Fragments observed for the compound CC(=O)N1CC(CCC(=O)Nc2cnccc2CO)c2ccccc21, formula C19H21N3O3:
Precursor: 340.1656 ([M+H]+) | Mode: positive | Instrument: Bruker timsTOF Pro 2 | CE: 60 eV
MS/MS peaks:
77.039:26[C6H5+] 80.050:47[C5H6N+] 103.055:37[C8H7+] 107.061:208[C6H7N2+] 125.072:67[C6H9N2O+] 130.066:999[C9H8N+]
